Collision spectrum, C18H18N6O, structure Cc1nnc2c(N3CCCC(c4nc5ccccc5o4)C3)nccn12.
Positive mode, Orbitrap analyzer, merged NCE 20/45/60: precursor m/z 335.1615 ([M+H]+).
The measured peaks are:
strong (>30%): 186.0913 [C12H12NO+] 335.1616 [C18H19N6O+]
medium (5-30%): 150.0774 [C6H8N5+] 158.0964 [C11H12N+] 160.0756 [C10H10NO+] 171.0679 [C11H9NO+] 216.1245 [C11H14N5+]
weak (<5%): 109.0508 132.0444 [C8H6NO+] 135.0664 [C6H7N4+] 170.0601 [C11H8NO+] 172.0758 [C11H10NO+]
